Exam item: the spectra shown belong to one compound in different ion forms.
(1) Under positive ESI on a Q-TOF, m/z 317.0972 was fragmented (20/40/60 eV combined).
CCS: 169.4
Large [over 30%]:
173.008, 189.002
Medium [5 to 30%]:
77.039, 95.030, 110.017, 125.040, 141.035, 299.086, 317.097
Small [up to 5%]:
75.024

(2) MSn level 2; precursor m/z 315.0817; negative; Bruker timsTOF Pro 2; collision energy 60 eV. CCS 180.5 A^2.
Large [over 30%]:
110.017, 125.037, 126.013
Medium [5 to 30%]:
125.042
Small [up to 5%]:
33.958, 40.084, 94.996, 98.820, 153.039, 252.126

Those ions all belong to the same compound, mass 316.0899 from 317.0972 as [M+H]+; 316.0890 from 315.0817 as [M-H]-.
Question: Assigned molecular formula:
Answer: C13H17FN2O4S
Question: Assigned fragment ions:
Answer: from the [M-H]- precursor, 110.017 C6H3FO-
Question: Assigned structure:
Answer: COc1ccc(S(=O)(=O)NC2C(=O)NCC2(C)C)cc1F
